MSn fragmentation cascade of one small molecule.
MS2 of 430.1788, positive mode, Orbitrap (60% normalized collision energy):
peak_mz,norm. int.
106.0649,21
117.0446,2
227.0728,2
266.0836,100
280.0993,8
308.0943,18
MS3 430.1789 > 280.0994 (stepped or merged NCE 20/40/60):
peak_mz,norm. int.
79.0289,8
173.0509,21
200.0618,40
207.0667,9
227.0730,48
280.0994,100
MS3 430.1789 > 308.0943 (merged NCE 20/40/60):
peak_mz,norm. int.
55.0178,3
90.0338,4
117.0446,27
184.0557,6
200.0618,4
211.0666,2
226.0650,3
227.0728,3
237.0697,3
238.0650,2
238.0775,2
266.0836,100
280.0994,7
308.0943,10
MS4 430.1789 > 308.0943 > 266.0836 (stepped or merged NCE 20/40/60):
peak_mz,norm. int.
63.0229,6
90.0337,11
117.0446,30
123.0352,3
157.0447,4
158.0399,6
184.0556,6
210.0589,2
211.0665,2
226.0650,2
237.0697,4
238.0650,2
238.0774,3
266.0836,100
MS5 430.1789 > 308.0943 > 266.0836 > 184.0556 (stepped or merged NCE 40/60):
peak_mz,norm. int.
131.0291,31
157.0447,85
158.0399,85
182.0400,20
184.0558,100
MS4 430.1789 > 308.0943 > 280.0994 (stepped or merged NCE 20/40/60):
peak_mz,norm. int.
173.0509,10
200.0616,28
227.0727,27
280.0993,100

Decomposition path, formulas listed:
C23H21FN7O+ -(C8H10N2O)-> C15H11FN5+
C23H21FN7O+ -(C7H10N2)-> C16H11FN5O+ -(C2H2O)-> C14H9FN5+
C23H21FN7O+ -(C7H10N2)-> C16H11FN5O+ -(CO)-> C15H11FN5+
ADDUCT	[M+H]+
FORMULA	C23H20FN7O
SMILES	O=C(CCc1nnc2c3cc(-c4ccc(F)cc4)nn3ccn12)NCCc1cccnc1
NAME	3-[9-(4-FLUOROPHENYL)PYRAZOLO[1,5-A][1,2,4]TRIAZOLO[3,4-C]PYRAZIN-3-YL]-N-[2-(3-PYRIDINYL)ETHYL]PROPANAMIDE
